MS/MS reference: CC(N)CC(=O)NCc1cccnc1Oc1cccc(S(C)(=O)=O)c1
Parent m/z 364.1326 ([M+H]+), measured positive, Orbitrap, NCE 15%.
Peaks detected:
[(44.0493,27)[C2H6N+] (149.0707,33)[C8H9N2O+] (262.0535,24)[C13H12NO3S+] (279.0802,48)[C13H15N2O3S+] (321.0909,349)[C15H17N2O4S+] (364.1327,1000)[C17H22N3O4S+]]
